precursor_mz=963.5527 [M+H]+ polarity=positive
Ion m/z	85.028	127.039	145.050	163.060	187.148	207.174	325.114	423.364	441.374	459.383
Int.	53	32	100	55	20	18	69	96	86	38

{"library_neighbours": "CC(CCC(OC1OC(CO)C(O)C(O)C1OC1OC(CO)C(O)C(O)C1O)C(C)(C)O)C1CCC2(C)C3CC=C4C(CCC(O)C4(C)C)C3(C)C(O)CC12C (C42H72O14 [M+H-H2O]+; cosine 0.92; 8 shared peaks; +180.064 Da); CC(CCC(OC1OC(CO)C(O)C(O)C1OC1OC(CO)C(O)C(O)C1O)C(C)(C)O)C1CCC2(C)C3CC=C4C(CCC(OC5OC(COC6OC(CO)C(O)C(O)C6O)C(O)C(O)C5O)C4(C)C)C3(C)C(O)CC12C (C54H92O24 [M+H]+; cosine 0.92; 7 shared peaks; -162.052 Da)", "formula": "C48H82O19", "fragments": "325.114 C12H21O10+; 163.060 C6H11O5+; 145.050 C6H9O4+", "class": "Steroids and steroid derivatives / Steroidal glycosides", "np_class": "Terpenoids > Triterpenoids", "smiles": "CC(CCC(OC1OC(COC2OC(CO)C(O)C(O)C2O)C(O)C(O)C1O)C(C)(C)O)C1CCC2(C)C3CC=C4C(CCC(OC5OC(CO)C(O)C(O)C5O)C4(C)C)C3(C)C(O)CC12C", "name": "Mogroside III", "main_genus": "Siraitia", "instrument": "Orbitrap ID-X", "collision_energy": "15% (normalized)"}
